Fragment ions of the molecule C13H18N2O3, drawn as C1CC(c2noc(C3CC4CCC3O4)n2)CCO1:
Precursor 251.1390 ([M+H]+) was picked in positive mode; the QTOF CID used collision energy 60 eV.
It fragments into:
weak: m/z 81.071 [C6H9+],92.050,97.078 [C5H9N2+],99.056 [C4H7N2O+],107.050,108.071 [C6H8N2+]
medium: m/z 67.042,80.051,81.035 [C5H5O+],82.030,82.066,95.050 [C6H7O+],110.061
strong: m/z 77.040 [C6H5+],79.055 [C6H7+],83.050 [C5H7O+]
